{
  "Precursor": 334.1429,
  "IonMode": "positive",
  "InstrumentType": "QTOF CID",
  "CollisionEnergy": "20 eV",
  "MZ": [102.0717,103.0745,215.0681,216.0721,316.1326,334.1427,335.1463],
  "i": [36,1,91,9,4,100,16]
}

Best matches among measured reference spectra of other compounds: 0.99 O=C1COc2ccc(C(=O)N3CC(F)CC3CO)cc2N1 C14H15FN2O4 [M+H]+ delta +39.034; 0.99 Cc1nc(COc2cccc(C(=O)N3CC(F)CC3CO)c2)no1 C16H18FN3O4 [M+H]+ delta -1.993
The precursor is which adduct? [M+H]+
Monoisotopic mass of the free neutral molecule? 333.1352
Which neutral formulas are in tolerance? C16H19F4NO2 (+1.3 ppm), C10H22ClF2N5O3 (-6.9 ppm), C11H26ClFN3O3P (-8.4 ppm), C12H15F4N7 (+9.4 ppm); 55 CHNOPSFCl formulas within 10 ppm
Which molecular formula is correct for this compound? C16H19F4NO2
Assigned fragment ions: 316.1326 C16H18F4NO+, 215.0681 C11H10F3O+, 102.0717 C5H9FN+
Structure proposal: CC(C)(c1ccc(C(=O)N2CC(F)CC2CO)cc1)C(F)(F)F
